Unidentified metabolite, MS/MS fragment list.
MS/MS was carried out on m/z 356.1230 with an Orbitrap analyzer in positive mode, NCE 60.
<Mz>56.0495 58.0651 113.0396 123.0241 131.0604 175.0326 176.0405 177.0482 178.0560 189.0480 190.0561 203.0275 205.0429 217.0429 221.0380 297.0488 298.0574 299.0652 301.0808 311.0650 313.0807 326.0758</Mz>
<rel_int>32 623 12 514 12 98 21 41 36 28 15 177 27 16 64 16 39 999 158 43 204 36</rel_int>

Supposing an [M+H]+ ion, M works out to 356.1230 - 1.0073 = 355.1157 Da.
41 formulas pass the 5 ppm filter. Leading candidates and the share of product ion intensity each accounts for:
C13H17F4N3O4 +0.6 ppm, 98%
C19H18FN3OS +0.7 ppm, 98%
C14H21F3NO4P -0.9 ppm, 99%
C11H14FN9O4 +1.3 ppm, 98%
Tie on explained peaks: C19H18FN3OS vs C14H21F3NO4P. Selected C19H18FN3OS at +0.7 ppm, RDBE 12.
Peak-by-peak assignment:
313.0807 C17H14FN2OS+, loss of C2H5N
301.0808 C16H14FN2OS+, loss of C3H5N
299.0652 C16H12FN2OS+, loss of C3H7N
203.0275 C10H7N2OS+, loss of C9H12FN
175.0326 C9H7N2S+, loss of C10H12FNO
123.0241 C7H4FO+, loss of C12H15N3S
58.0651 C3H8N+, loss of C16H11FN2OS
Observed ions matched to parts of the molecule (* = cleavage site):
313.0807 *CCc1nc2sc(C(=O)c3ccc(F)cc3)c(N)c2cc1C*
123.0241 *C(=O)c1ccc(F)cc1
Conclusion: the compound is C(C)N1CCc2nc3sc(C(=O)c4ccc(F)cc4)c(N)c3cc2C1, formula C19H18FN3OS.
